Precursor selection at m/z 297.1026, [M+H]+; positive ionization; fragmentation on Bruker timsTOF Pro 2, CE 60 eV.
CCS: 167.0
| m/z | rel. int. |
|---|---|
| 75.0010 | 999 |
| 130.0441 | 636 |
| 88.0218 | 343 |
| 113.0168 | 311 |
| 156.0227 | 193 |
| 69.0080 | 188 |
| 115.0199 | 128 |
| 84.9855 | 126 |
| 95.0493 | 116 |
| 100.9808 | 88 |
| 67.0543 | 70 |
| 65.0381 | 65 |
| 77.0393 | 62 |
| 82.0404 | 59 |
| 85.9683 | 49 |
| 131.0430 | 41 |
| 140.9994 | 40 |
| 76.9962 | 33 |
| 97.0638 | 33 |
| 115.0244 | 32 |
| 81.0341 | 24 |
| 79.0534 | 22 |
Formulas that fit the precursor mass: C10H21N2O4PS (-2.2 ppm), C10H10F2N8O (+2.6 ppm), C12H16N4O3S (+3.4 ppm), C9H15ClF2N6O (-3.6 ppm), C12H19ClF2N2S (+9.4 ppm); 43 CHNOPSFCl formulas within 10 ppm. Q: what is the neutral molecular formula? C12H16N4O3S. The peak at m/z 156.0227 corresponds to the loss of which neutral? C7H11NO2. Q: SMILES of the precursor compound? CCc1nnc(NC(=O)NC(COC)c2ccco2)s1.
